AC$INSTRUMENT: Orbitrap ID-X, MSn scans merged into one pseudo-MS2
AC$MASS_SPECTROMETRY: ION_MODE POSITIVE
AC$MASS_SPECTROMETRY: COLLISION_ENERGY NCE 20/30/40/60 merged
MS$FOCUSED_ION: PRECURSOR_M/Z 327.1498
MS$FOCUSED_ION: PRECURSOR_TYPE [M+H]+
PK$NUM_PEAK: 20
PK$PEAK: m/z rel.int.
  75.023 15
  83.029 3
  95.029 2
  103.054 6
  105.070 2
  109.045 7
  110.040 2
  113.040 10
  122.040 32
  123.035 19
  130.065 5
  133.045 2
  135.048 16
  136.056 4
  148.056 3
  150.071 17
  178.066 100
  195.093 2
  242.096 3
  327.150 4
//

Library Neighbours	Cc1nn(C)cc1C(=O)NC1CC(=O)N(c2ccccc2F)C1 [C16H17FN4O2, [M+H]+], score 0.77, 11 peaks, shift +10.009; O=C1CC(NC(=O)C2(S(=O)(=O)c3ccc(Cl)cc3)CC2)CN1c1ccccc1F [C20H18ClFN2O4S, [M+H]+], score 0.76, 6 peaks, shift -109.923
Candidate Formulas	C19H19FN2O2 (-1.6 ppm), C15H28Cl2O3 (+3.0 ppm), C14H22F4N2S (-4.5 ppm); 23 CHNOPSFCl formulas within 5 ppm
Formula	C19H19FN2O2
Smiles	O=C(CCc1ccccc1)NC1CC(=O)N(c2ccc(F)cc2)C1
